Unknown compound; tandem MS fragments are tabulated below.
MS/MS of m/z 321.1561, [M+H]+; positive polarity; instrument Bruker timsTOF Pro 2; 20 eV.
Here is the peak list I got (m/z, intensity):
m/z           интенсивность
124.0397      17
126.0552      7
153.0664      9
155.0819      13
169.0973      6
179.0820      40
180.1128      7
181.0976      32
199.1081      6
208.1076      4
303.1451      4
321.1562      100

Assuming [M+H]+, what neutral mass results? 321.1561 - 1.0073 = 320.1488 Da.
Within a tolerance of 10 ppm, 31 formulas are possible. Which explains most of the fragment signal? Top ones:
C15H20N4O4 +1.2 ppm, 100%
C9H21N8O3P +4.4 ppm, 100%
C11H16N10O2 +9.5 ppm, 93%
Equal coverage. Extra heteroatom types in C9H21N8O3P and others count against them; C15H20N4O4 stands (+1.2 ppm, RDBE 8).
The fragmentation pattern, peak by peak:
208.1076 C10H14N3O2+, loss of C5H7NO2
181.0976 C9H13N2O2+, loss of C6H8N2O2
180.1128 C9H14N3O+, loss of C6H7NO3
179.0820 C9H11N2O2+, loss of C6H10N2O2
169.0973 C8H13N2O2+, loss of C7H8N2O2
155.0819 C7H11N2O2+, loss of C8H10N2O2
153.0664 C7H9N2O2+, loss of C8H12N2O2
126.0552 C6H8NO2+, loss of C9H13N3O2
124.0397 C6H6NO2+, loss of C9H15N3O2
Formula C15H20N4O4 - structure CCc1ocnc1C(=O)N1CC(N2CC(C(=O)NC)CC2=O)C1.
